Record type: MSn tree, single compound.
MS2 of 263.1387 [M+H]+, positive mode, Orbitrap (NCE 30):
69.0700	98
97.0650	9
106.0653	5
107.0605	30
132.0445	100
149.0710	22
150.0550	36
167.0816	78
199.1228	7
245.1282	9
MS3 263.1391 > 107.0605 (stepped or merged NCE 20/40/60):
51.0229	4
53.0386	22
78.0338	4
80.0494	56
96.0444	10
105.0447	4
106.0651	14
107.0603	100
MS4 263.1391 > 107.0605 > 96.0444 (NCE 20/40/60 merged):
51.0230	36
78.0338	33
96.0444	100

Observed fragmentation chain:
C14H19N2O3+ -(C8H12O3)-> C6H7N2+
{"formula": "C14H18N2O3", "smiles": "O=C(O)CC(NC(=O)C1CCCC1)c1ccccn1"}
